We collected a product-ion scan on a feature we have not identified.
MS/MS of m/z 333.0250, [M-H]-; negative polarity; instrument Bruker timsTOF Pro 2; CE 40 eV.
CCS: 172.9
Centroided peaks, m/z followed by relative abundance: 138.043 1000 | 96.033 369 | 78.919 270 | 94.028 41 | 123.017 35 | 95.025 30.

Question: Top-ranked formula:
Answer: C15H15BrN2O2
Question: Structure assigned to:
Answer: N-(5-bromo-2,3-dihydro-1H-inden-1-yl)-2-(5-methyl-1,2-oxazol-3-yl)acetamide
Question: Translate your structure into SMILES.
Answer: C1(NC(=O)Cc2cc(C)on2)CCc2cc(Br)ccc21
